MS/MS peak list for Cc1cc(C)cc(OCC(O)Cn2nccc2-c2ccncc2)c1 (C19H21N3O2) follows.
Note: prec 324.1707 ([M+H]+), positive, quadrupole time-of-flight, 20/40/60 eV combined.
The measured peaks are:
117.0581 2
146.0721 2 C8H8N3+
158.0719 93 C9H8N3+
186.1035 16 C11H12N3+
202.0986 6 C11H12N3O+
324.1727 100 C19H22N3O2+
CCS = 178.2
